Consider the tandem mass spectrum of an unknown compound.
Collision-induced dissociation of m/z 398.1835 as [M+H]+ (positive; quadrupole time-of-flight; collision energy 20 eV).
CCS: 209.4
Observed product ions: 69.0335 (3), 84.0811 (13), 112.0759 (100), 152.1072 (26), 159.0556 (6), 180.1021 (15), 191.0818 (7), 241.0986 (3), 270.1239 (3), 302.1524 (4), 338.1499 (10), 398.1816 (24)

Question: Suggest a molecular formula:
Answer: C20H23N5O4
Question: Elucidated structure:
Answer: COC(=O)c1cn(-c2ccc(NC(=O)C3CCN(C(=O)C4CC4)CC3)cc2)nn1
